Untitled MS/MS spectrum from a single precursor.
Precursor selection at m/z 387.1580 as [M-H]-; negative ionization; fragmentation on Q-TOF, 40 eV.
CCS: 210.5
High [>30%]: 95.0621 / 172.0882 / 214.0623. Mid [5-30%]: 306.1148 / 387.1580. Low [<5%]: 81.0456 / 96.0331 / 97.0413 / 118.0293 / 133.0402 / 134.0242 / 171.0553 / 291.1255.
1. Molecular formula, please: C21H20N6O2
2. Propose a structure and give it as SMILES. Cc1cc(C)n(-c2ccc(C(=O)Nc3ccc(Oc4cc(C)[nH]n4)cc3)cn2)n1
